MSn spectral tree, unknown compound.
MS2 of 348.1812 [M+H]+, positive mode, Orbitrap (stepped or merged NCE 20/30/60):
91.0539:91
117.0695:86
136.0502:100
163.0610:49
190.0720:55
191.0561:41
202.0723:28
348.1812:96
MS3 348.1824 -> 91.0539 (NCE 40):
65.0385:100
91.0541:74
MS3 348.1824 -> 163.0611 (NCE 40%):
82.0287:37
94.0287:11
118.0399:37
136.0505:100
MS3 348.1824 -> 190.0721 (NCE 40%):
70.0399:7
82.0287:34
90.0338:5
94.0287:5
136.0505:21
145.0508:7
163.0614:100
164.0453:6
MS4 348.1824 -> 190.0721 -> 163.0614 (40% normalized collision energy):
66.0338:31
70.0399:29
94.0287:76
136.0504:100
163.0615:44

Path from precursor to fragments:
C20H22N5O+ -(C13H15N5O)-> C7H7+
C20H22N5O+ -(C12H14)-> C8H8N5O+ -(CHN)-> C7H7N4O+
Which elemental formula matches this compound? C20H21N5O. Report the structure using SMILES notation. CC1CCC(c2ccccc2)N(C(=O)c2cccc(-n3cncn3)n2)C1.
